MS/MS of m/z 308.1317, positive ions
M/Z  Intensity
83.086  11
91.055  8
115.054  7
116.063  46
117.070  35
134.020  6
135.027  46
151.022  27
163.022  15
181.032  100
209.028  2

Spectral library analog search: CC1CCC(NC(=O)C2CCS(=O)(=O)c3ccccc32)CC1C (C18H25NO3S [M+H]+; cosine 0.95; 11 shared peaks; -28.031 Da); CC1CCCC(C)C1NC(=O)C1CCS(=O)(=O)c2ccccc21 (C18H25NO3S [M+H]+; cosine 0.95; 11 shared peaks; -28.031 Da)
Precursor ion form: [M+H]+
Possible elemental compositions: C16H21NO3S (+0.7 ppm), C9H15F6N5 (+4.1 ppm), C12H21NO8 (-7.5 ppm); 32 CHNOPSFCl formulas within 10 ppm
What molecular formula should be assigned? C16H21NO3S
Major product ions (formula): 181.032 C9H9O2S+; 163.022 C9H7OS+; 151.022 C8H7OS+; 135.027 C8H7S+; 117.070 C9H9+; 116.063 C9H8+; 91.055 C7H7+; 83.086 C6H11+
Groups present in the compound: amide, sulfone, benzene ring
Resolved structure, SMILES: CC1(NC(=O)C2CCS(=O)(=O)c3ccccc32)CCCC1
Instrument: Bruker timsTOF Pro 2
Collision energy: 40 eV
CCS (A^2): 169.3
